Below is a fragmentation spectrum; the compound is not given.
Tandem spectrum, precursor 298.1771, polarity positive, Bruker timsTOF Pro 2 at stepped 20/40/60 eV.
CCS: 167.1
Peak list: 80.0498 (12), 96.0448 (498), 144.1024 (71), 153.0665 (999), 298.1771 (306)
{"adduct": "[M+H]+", "formula": "C14H23N3O4", "smiles": "COCC1CC(OC)CN1Cc1cn(C)c(=O)n(C)c1=O"}
